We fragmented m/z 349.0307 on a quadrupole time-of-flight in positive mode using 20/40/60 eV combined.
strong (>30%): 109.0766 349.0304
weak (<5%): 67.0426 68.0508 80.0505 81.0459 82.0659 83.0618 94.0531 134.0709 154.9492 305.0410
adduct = [M+H]+
formula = C14H13BrN4O2
smiles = n1(C)nccc1CCn1c(-c2cccc(Br)c2)noc1=O
